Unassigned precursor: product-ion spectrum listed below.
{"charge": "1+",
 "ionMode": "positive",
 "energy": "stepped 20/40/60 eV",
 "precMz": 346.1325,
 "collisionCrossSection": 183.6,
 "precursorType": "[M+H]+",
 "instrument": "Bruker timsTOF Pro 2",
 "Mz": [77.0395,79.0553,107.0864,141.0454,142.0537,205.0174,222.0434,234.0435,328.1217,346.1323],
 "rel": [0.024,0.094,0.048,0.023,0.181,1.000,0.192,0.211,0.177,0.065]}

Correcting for [M+H]+, the parent compound comes out at 346.1325 - 1.0073 = 345.1252 Da.
Mass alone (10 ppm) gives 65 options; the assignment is C18H20ClN3O2, error +2.4 ppm, RDBE 10.
MS2 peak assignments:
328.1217 C18H19ClN3O+, loss of water (H2O)
234.0435 C11H9ClN3O+, loss of C7H12O
222.0434 C10H9ClN3O+, loss of C8H12O
205.0174 C10H6ClN2O+, loss of C8H15NO
107.0864 C8H11+, loss of C10H10ClN3O2
79.0553 C6H7+, loss of C12H14ClN3O2
Fragment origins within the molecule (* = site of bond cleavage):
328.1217 *C1CCN(C(=O)c2ccn(-c3ccc(Cl)cc3)n2)C12CCCC2
234.0435 *CN(*)C(=O)c1ccn(-c2ccc(Cl)cc2)n1
222.0434 *N(*)C(=O)c1ccn(-c2ccc(Cl)cc2)n1
205.0174 *C(=O)c1ccn(-c2ccc(Cl)cc2)n1
Verdict: O=C(c1ccn(-c2ccc(Cl)cc2)n1)N1CCC(O)C12CCCC2 (formula C18H20ClN3O2).
